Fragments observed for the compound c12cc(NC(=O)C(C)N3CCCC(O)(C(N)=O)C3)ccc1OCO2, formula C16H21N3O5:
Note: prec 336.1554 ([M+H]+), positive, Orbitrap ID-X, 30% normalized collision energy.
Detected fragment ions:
Strong (>30%): m/z 171.113 [C8H15N2O2+]
Medium (5-30%): m/z 109.076 [C6H9N2+] 191.012
Weak (<5%): m/z 121.076 [C7H9N2+] 126.091 [C7H12NO+] 176.118
